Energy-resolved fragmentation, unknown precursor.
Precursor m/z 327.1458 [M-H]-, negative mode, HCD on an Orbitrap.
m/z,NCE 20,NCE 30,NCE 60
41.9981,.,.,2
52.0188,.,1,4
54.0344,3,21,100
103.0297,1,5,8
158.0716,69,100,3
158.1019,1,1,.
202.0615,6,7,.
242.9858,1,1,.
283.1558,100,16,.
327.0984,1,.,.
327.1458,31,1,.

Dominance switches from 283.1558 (C16H19N4O-) to 54.0344 (C3H4N-) across the collision energy range.
FRAGMENTS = 283.1558 C16H19N4O-; 158.0716 C9H8N3-; 54.0344 C3H4N-
FORMULA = C17H20N4O3
SMILES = C1CCN(C(=O)c2cc(-c3ccncc3)nn2C)C(CC(=O)O)C1
